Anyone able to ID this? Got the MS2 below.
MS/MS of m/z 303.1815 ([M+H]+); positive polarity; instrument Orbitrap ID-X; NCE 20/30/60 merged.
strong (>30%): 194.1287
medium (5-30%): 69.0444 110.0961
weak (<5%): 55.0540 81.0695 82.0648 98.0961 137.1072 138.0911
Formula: C16H22N4O2
Smiles: Cc1cc(OCC2CCN(Cc3nc(C)no3)CC2)ccn1
